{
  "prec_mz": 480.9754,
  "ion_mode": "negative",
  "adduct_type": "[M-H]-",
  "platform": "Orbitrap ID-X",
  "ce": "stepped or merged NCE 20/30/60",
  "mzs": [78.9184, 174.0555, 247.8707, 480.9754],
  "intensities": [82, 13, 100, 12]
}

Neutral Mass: 481.9841
Precursor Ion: C19H19Br2N2O3-
Fragments: 247.8707 C6H4Br2N-, 174.0555 C10H8NO2-, 78.9184 Br-
Diagnostic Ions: 78.9184 = bromide
Formula: C19H20Br2N2O3
Rdbe: 10
Smiles: CC1(C)OCC(NC(=O)Nc2ccc(Br)cc2Br)C(c2ccccc2)O1
